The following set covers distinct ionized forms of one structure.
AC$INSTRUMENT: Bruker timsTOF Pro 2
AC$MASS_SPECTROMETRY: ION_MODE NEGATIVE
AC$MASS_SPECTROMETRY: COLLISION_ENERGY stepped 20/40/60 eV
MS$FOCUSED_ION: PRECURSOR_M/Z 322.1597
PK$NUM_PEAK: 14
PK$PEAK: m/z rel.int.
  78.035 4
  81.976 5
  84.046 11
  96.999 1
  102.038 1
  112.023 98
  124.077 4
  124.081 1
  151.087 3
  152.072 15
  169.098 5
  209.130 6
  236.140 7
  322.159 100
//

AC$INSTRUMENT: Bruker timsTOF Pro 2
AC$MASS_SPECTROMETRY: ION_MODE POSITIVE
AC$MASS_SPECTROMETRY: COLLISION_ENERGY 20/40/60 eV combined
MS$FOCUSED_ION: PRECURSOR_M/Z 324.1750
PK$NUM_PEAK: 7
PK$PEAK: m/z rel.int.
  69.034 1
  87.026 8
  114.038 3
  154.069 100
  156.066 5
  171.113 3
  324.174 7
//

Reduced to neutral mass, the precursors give 323.1670 from 322.1597 as [M-H]-, 323.1677 from 324.1750 as [M+H]+.
{"formula": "C16H25N3O2S", "fragments": "from the [M+H]+ precursor, 154.069 C8H12NS+, 114.038 C5H8NS+", "smiles": "C1CC1C(=O)NCCCC(=O)NC(C)(C)c1nc(C)c(C)s1"}
